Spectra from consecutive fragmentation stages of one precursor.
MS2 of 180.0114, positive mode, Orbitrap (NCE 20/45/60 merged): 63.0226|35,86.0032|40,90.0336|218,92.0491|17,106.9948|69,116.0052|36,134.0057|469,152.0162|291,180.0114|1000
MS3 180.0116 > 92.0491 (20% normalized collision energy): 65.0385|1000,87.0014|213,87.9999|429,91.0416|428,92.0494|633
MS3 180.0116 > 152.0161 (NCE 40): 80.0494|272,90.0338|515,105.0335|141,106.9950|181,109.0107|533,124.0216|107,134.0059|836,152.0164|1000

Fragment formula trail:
C8H6NO2S+ -(CO)-> C7H6NOS+
ADDUCT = [M+H]+
FORMULA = C8H5NO2S
SMILES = O=C(O)c1nc2ccccc2s1
NAME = Benzothiazole-2-carboxylic acid
